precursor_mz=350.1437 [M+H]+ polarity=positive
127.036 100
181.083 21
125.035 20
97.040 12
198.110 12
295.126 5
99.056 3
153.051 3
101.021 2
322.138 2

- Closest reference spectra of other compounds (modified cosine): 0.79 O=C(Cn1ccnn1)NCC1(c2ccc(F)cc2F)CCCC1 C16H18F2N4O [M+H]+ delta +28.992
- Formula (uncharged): C16H17F2N5O2
- Assign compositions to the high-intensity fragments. 198.110 C11H14F2N+; 181.083 C11H11F2+; 127.036 C7H5F2+
- Enter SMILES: NC(=O)Cn1cc(C(=O)NCC2(c3c(F)cccc3F)CCC2)nn1
- Instrument: Bruker timsTOF Pro 2
- CE: 20/40/60 eV combined
- Collision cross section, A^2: 179.5
